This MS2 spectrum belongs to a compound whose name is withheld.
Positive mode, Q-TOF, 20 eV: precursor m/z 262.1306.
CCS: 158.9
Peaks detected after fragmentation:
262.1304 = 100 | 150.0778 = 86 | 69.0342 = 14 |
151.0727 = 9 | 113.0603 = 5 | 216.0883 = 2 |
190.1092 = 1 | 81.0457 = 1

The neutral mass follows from [M+H]+ as 262.1306 - 1.0073 = 261.1233 Da.
Accurate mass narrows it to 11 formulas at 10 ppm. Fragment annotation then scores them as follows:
C12H15N5O2 +2.9 ppm, 100%
C10H20N3O3P -3.5 ppm, 100%
C11H20ClN3O2 -4.1 ppm, 93%
C9H19ClF3N3 +5.2 ppm, 75%
C11H19NO6 +8.0 ppm, 92%
Parsimony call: C12H15N5O2 (+2.9 ppm, RDBE 8) beats C10H20N3O3P, which covers the fragments equally but needs more heteroatom kinds.
Breaking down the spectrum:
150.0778 C6H8N5+, loss of C6H8O2
69.0342 C4H5O+, loss of C8H11N5O
Fragment-to-structure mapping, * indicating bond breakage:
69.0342 *C1CCOC1
Formula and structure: C12H15N5O2; CNc1cnc(-c2noc(CC3CCOC3)n2)cn1
